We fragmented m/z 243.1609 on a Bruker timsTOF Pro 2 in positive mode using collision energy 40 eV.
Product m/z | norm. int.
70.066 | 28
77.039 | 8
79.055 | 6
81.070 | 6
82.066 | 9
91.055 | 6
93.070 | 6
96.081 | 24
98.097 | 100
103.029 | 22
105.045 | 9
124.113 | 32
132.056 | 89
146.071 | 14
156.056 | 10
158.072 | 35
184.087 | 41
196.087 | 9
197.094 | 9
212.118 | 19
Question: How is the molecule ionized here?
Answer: [M+H]+
Question: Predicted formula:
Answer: C14H18N4
Question: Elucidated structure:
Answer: CN1C2CCC1CN(c1ccc(C#N)cn1)CC2
